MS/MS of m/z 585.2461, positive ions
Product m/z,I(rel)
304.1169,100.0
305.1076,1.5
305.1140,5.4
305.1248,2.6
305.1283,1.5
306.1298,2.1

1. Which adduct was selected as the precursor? [2M+Na]+
2. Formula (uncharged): C15H15N5O
3. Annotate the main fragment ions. 304.1169 C15H15N5NaO+
4. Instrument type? Bruker timsTOF Pro 2
5. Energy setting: stepped 20/40/60 eV
6. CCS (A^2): 260.5
